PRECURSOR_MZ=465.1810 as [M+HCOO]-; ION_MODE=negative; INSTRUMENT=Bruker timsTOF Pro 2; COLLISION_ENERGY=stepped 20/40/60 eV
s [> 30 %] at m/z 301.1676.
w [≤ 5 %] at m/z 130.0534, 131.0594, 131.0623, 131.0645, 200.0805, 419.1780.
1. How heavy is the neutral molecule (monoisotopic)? 420.1831
2. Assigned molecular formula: C20H28N4O4S
3. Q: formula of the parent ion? C21H29N4O6S-
4. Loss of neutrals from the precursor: CH2O2 (formic acid from the adduct) to 419.1780
5. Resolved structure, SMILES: Cc1nc2cc(C(=O)NC(C)CN3CCOCC3)ccc2n1C1CCS(=O)(=O)C1
